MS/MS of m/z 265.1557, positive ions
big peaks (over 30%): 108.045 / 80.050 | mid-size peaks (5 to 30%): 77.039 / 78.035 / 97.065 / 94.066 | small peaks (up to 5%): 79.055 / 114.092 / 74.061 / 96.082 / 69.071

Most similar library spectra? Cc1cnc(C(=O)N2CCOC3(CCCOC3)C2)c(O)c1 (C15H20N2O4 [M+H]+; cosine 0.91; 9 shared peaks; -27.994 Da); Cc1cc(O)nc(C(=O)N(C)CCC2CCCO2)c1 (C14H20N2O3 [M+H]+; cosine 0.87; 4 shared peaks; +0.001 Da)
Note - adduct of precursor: [M+H]+
Neutral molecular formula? C14H20N2O3
double_bond_equivalents: 6
Inferred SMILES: Cc1cc[nH]c1C(=O)N1CCOC2(CCCOC2)C1
Which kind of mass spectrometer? Bruker timsTOF Pro 2
Which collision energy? 60 eV
CCS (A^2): 156.2
